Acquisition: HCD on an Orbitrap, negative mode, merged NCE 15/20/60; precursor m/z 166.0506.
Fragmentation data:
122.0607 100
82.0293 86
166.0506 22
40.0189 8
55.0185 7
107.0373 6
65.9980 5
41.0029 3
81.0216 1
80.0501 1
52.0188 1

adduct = [M-H]-
fragments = 122.0607 C7H8NO-, 107.0373 C6H5NO-, 82.0293 C4H4NO-, 65.9980 C3NO-
neutral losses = CO2 (carbon dioxide) to 122.0607
formula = C8H9NO3
rdbe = 5
smiles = Cc1onc(C2CC2)c1C(=O)O
